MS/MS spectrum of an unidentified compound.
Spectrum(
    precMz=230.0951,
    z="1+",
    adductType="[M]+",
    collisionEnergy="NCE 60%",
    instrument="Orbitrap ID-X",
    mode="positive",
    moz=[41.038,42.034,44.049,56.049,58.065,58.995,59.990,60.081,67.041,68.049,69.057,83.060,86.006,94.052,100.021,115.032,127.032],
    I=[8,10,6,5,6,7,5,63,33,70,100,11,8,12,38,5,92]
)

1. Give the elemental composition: C9H16N3O2S+
2. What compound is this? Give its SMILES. c1(=S)[nH]cc(CC(C(=O)O)[N+](C)(C)C)[nH]1
3. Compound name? trimethyl-[(2S)-1-oxidanyl-1-oxidanylidene-3-(2-sulfanylidene-1,3-dihydroimidazol-4-yl)propan-2-yl]azanium
